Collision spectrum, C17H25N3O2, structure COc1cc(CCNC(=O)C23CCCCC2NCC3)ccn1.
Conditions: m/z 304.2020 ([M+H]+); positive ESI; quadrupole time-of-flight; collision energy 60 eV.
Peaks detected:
major: [95.0861 [C7H11+]	104.0499 [C7H6N+]	124.1128 [C8H14N+]	136.0765 [C8H10NO+]]
moderate: [77.0392 [C6H5+]	79.0544 [C6H7+]	81.0703 [C6H9+]	82.0654 [C5H8N+]	96.0829 [C6H10N+]	121.0525 [C7H7NO+]	122.0970 [C8H12N+]	124.0762 [C7H10NO+]]
minor: [80.0498 [C5H6N+]	91.0547 [C7H7+]	92.0499 [C6H6N+]	93.0579 [C6H7N+]	93.0701 [C7H9+]	94.0651 [C6H8N+]	120.0452 [C7H6NO+]	123.0685 [C7H9NO+]]
CCS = 170.9
